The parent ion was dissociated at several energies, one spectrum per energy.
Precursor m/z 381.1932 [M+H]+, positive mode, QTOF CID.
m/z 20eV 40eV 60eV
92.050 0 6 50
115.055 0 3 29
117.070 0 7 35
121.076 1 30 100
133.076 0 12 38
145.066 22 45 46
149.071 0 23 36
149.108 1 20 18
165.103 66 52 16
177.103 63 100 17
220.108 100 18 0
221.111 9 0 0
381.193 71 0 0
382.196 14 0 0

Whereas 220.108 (C11H14N3O2+) is the most intense fragment under gentle conditions, 121.076 (C7H9N2+) prevails under harsh ones.
Formula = C21H24N4O3
Smiles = CC(NC(=O)NCc1cccnc1N1CCOCC1)c1cc2ccccc2o1
Name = 3-[1-(1-benzofuran-2-yl)ethyl]-1-{[2-(morpholin-4-yl)pyridin-3-yl]methyl}urea
